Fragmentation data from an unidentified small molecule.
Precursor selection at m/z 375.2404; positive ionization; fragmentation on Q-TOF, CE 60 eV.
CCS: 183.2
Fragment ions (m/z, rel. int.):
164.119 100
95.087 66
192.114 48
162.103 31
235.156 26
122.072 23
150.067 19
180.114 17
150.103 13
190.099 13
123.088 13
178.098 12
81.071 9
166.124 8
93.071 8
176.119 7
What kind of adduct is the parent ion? [M+H]+
Molecular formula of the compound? C20H30N4O3
Translate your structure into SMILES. O=C(CC1(O)CCCCC1)N1CCOC(c2ccnc(N3CCCC3)n2)C1
